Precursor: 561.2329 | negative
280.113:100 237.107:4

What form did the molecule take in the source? [2M-H]-
Suggest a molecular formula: C13H19N3O2S
Structural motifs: amide, tertiary amine, piperidine, thiazole
Identity: 1-cyclopropyl-N-[(2-oxo-2,3-dihydro-1,3-thiazol-4-yl)methyl]piperidine-4-carboxamide
Deduced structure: O=C(NCc1csc(=O)[nH]1)C1CCN(C2CC2)CC1
MS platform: Bruker timsTOF Pro 2
Collision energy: 20 eV
CCS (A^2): 241.6
